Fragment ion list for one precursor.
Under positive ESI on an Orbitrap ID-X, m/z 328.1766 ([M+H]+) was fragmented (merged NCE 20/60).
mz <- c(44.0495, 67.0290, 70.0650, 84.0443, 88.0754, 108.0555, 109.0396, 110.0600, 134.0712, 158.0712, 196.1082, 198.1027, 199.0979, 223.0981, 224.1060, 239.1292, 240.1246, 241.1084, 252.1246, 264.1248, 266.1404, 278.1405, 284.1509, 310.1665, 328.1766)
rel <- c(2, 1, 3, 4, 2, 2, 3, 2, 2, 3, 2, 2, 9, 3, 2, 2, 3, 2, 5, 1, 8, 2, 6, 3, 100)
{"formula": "C17H21N5O2", "smiles": "Cc1cccc(-c2nc3nc(C)cc(N(CCO)CCO)n3n2)c1", "name": "2-[(2-HYDROXYETHYL)[5-METHYL-2-(3-METHYLPHENYL)-[1,2,4]TRIAZOLO[1,5-A]PYRIMIDIN-7-YL]AMINO]ETHAN-1-OL"}
